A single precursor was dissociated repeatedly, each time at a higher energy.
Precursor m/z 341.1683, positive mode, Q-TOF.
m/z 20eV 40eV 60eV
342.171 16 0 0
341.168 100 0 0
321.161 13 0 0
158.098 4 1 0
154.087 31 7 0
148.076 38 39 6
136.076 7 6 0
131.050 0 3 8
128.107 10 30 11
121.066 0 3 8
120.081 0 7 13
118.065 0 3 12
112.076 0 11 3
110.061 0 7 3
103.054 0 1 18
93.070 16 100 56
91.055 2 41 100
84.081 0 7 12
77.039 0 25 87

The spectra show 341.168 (C17H23F2N2O3+) as the strongest signal at low energy, with 91.055 (C7H7+) taking its place at high energy.
Precursor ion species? [M+H]+. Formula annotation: C17H22F2N2O3. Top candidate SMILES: O=C(NCCc1ccccc1OC(F)F)N1C2CCC1CC(O)C2.
